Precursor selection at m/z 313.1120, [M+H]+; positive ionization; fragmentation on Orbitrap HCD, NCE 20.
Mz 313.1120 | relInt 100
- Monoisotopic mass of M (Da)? 312.1045
- Possible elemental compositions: C17H22Cl2O (-0.2 ppm), C16H16N4OS (+0.8 ppm), C8H17F5N4OS (+1.3 ppm), C7H16F4N4O5 (-3.1 ppm); 24 CHNOPSFCl formulas within 5 ppm
- Deduce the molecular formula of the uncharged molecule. C16H16N4OS
